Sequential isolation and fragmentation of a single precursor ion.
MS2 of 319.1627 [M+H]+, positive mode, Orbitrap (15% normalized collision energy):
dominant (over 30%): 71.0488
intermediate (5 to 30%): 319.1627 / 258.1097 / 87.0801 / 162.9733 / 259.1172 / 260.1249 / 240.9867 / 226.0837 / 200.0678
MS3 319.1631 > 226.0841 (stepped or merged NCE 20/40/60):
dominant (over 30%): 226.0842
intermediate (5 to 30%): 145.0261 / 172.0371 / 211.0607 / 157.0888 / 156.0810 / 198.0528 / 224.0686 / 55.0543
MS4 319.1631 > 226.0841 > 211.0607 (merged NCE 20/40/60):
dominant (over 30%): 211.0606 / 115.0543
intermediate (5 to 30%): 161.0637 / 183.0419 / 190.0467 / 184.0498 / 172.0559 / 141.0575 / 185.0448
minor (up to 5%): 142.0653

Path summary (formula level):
C15H22F3N2O2+ -(C3H11NO2)-> C12H11F3N+ -(CH3)-> C11H8F3N+
Formula	C15H21F3N2O2
Smiles	COCCCCC(=NOCCN)c1ccc(C(F)(F)F)cc1
Name	fluvoxamine
